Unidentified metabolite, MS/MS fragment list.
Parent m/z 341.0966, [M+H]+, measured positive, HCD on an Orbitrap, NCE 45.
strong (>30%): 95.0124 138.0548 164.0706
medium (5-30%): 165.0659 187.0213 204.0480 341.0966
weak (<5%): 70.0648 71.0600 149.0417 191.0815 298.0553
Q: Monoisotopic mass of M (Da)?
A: 340.0882
Q: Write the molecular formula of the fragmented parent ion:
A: C18H17N2O3S+
Q: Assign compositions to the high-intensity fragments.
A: 204.0480 C11H10NOS+; 187.0213 C11H7OS+; 165.0659 C8H9N2O2+; 164.0706 C9H10NO2+; 138.0548 C7H8NO2+; 95.0124 C5H3O2+
Q: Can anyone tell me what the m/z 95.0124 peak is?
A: C5H3O2+
Q: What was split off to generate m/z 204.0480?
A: C7H7NO2
Q: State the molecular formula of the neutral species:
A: C18H16N2O3S
Q: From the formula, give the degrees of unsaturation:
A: 12
Q: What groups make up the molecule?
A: amide, aniline nitrogen, benzene ring, piperazine, furan
Q: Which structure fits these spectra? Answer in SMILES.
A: O=C(c1ccco1)N1CCN(c2csc3ccccc3c2=O)CC1
